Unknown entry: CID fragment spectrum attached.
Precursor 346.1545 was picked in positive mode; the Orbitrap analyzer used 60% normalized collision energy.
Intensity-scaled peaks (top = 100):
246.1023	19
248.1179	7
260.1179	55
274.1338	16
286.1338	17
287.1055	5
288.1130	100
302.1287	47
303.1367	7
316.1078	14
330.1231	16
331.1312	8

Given [M+H]+, one obtains M = 346.1545 - 1.0073 = 345.1472 Da.
30 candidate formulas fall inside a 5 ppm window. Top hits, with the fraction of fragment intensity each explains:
C11H17F2N9O2 -0.3 ppm, 100%
C13H20F5N3O2 -1.0 ppm, 100%
C21H19N3O2 -1.5 ppm, 100%
C12H21FN7O2P -1.8 ppm, 100%
C14H24F4NO2P -2.5 ppm, 100%
Result: C21H19N3O2 (-1.5 ppm, RDBE 14). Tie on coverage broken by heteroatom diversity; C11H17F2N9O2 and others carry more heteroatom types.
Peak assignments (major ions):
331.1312 C20H17N3O2+, loss of a methyl radical (CH3)
330.1231 C20H16N3O2+, loss of CH4
316.1078 C19H14N3O2+, loss of C2H6
302.1287 C19H16N3O+, loss of C2H4O
288.1130 C18H14N3O+, loss of C3H6O
287.1055 C20H15O2+, loss of CH5N3
286.1338 C19H16N3+, loss of C2H4O2
274.1338 C18H16N3+, loss of C3H4O2
260.1179 C17H14N3+, loss of C4H6O2
Identified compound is 2-amino-5-ethyl-4-(4-hydroxy-3-methoxyphenyl)-6-phenylnicotinonitrile; C21H19N3O2; CCc1c(-c2ccccc2)nc(N)c(C#N)c1-c1ccc(O)c(OC)c1
